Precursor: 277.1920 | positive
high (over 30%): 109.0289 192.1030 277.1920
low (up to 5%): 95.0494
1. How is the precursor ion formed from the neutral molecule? [M+H]+
2. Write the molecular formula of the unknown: C16H24N2O2
3. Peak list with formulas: 192.1030 C11H14NO2+; 109.0289 C6H5O2+
4. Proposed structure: C1CCCN(CC2CCCN2C(=O)c2ccc(C)o2)C1
5. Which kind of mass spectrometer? Bruker timsTOF Pro 2
6. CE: stepped 20/40/60 eV
7. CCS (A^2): 165.4
